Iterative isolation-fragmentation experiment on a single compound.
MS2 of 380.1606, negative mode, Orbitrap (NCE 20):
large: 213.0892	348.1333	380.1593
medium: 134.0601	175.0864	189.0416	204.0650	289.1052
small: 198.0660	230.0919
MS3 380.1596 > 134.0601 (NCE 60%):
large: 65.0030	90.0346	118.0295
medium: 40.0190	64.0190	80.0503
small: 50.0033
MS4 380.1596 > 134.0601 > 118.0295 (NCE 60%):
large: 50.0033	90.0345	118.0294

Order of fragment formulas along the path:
C21H22N3O4- -(C13H14N2O3)-> C8H8NO- -(CH4)-> C7H4NO-
Q: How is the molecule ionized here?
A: [M-H]-
Q: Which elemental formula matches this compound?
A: C21H23N3O4
Q: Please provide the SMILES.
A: COC(=O)C(Cc1ccccc1)NC(=O)c1cc(C(C)C)nc2onc(C)c12
Q: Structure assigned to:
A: EiM08-20111
